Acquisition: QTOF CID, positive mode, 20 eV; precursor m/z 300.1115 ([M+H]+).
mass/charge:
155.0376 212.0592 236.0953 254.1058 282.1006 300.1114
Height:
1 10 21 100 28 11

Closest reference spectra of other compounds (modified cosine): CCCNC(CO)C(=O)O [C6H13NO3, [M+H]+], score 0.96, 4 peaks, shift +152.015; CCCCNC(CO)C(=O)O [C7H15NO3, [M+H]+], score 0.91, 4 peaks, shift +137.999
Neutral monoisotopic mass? 299.1037
Which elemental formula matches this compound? C13H18ClN3O3
MS2 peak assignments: 282.1006 C13H17ClN3O2+; 254.1058 C12H17ClN3O+; 236.0953 C12H15ClN3+; 212.0592 C9H11ClN3O+
Determine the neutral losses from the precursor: H2O (water) to 282.1006; CH2O2 (formic acid (or H2O + CO)) to 254.1058
What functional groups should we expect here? carboxylic acid; amide; pyrimidine; aryl chloride
Give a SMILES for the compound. CC(C)c1ncc(Cl)c(C(=O)NCC(C)(C)C(=O)O)n1
So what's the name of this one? 3-{[5-chloro-2-(propan-2-yl)pyrimidin-4-yl]formamido}-2,2-dimethylpropanoic acid
